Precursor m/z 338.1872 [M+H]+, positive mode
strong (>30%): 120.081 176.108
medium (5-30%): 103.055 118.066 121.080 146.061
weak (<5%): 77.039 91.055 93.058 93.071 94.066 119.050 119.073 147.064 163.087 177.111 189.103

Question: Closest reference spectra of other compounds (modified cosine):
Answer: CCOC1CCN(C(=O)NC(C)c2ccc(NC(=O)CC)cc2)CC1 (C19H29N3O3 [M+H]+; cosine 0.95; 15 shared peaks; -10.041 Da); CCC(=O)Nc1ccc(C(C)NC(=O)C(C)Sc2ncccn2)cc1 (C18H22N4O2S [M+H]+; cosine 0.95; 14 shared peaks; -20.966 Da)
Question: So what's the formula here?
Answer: C20H23N3O2
Question: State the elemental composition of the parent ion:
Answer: C20H24N3O2+
Question: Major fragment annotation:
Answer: 176.108 C11H14NO+, 146.061 C9H8NO+, 120.081 C8H10N+, 118.066 C8H8N+, 103.055 C8H7+
Question: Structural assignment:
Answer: CCC(=O)Nc1ccc(C(C)NC(=O)N2Cc3ccccc3C2)cc1
Question: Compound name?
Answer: N-[1-(4-propanamidophenyl)ethyl]-2,3-dihydro-1H-isoindole-2-carboxamide
Question: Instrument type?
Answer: Bruker timsTOF Pro 2
Question: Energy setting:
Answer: stepped 20/40/60 eV
Question: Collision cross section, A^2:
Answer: 192.2
